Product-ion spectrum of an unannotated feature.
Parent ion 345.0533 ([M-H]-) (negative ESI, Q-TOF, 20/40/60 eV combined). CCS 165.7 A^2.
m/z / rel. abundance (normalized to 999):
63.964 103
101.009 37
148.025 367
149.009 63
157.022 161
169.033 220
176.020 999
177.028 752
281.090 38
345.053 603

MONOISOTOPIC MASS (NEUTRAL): 346.0599. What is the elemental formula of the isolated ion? C14H12F3N2O3S-. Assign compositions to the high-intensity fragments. 177.028 C6H4F3N2O-, 169.033 C8H9O2S-, 157.022 C6H3F2N2O-, 63.964 O2S-. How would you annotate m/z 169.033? C8H9O2S-. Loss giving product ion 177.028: C8H8O2S. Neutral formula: C14H13F3N2O3S. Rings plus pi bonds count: 8. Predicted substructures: aniline nitrogen, sulfonamide, benzene ring, pyridine, trifluoromethyl. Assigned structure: Cc1cccc(CS(=O)(=O)Nc2cc(C(F)(F)F)c[nH]c2=O)c1.
